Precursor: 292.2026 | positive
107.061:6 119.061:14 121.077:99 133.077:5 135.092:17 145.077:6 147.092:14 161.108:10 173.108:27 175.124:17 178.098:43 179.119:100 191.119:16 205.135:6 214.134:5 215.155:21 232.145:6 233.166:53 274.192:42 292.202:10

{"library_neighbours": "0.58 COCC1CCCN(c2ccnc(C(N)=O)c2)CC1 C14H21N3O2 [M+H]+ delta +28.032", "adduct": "[M+H]+", "candidate_formulas": "C16H25N3O2 (+2.2 ppm), C14H30NO3P (-3.5 ppm), C15H30ClNO2 (-4.1 ppm), C9H22FN9O (+7.5 ppm), C13H29N3O2S (-9.4 ppm); 8 CHNOPSFCl formulas within 10 ppm", "formula": "C16H25N3O2", "fragments": "274.192 C16H24N3O+; 233.166 C14H21N2O+; 178.098 C9H12N3O+; 173.108 C11H13N2+; 121.077 C7H9N2+", "smiles": "CCCOC1CCCN(c2ccnc(C(=O)NC)c2)CC1", "name": "N-methyl-4-(4-propoxyazepan-1-yl)pyridine-2-carboxamide", "instrument": "Bruker timsTOF Pro 2", "collision_energy": "40 eV", "ccs": "170.4"}
